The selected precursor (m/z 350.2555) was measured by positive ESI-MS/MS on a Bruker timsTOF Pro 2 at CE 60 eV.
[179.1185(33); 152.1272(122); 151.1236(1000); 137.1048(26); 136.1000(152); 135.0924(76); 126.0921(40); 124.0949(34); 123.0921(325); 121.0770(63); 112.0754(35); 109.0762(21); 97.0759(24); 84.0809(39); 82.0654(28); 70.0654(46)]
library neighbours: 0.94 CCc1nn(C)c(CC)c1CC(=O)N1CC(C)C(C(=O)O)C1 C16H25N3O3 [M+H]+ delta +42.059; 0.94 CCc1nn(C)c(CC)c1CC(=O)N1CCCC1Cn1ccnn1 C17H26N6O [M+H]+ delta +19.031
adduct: [M+H]+
neutral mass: 349.2478
formula: C18H31N5O2
precursor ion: C18H32N5O2+
smiles: CCc1nn(C)c(CC)c1CC(=O)N1CCCC(C(=O)NCCN)C1
